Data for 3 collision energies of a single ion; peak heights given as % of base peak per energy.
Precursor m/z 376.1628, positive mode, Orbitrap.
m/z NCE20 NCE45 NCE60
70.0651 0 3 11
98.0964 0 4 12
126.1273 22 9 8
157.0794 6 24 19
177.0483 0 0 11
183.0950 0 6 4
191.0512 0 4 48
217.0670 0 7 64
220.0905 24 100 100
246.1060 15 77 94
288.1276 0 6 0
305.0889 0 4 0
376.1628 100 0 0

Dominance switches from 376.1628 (C18H26N5S2+) to 220.0905 (C11H14N3S+) across the collision energy range.
Adduct: [M+H]+
Formula: C18H25N5S2
Class: Piperazines
Smiles: CCCc1cc2c(N3CCN(C4=NCC(C)(C)S4)CC3)ncnc2s1
